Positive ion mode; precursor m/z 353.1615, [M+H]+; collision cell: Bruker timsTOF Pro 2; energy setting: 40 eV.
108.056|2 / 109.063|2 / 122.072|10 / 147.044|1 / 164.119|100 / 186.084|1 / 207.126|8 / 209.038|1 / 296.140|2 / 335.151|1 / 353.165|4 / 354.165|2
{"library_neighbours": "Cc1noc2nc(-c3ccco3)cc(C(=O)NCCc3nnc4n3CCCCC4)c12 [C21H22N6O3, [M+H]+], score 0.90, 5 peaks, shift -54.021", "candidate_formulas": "C19H20N4O3 (+1.9 ppm), C13H21N8O2P (+4.9 ppm), C15H16N10O (+9.6 ppm), C19H25FO3S (+9.6 ppm); 57 CHNOPSFCl formulas within 10 ppm", "formula": "C19H20N4O3", "rdbe": "12", "groups": "amide, benzene ring", "smiles": "O=C(NCCc1nnc2n1CCCCC2)c1cc(=O)c2ccccc2o1"}
